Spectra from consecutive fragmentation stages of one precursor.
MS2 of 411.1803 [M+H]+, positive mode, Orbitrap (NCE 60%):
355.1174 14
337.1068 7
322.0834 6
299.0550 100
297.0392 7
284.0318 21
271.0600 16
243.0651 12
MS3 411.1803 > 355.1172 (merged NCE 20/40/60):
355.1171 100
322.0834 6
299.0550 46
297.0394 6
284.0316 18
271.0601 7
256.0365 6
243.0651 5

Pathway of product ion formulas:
C24H27O6+ -(C4H8)-> C20H19O6+
Top-ranked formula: C24H26O6. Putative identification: 3-isomangostin. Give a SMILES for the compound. COc1c(O)cc2oc3cc4c(c(O)c3c(=O)c2c1CC=C(C)C)CCC(C)(C)O4.
